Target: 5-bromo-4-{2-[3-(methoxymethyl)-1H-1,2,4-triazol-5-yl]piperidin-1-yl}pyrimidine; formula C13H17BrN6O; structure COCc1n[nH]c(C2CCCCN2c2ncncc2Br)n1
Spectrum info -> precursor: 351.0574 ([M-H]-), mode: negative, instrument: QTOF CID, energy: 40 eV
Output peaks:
mz:78.917 int:34 <Br->; mz:92.025 int:31 <C4H2N3->; mz:171.952 int:100 <C4H3BrN3->; mz:178.098 int:6 <C9H12N3O->
CCS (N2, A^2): 184.3
